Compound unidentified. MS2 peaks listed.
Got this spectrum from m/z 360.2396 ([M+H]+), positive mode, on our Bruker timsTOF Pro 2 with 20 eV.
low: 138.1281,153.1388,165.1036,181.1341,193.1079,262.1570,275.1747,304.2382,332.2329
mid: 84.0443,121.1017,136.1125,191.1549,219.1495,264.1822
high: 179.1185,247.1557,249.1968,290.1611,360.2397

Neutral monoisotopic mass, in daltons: 359.2321. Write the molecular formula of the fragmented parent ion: C19H30N5O2+. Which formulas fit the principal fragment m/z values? 290.1611 C14H20N5O2+; 249.1968 C15H25N2O+; 247.1557 C13H19N4O+; 179.1185 C10H15N2O+; 84.0443 C4H6NO+. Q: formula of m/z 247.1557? C13H19N4O+. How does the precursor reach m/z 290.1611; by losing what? C5H10. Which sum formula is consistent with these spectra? C19H29N5O2. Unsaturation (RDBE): 8. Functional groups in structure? amide; piperidine. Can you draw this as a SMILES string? Cc1n[nH]nc1C(=O)N1CCCC2C(NC(=O)CC3(C)CC3)C(C)(C)C21.
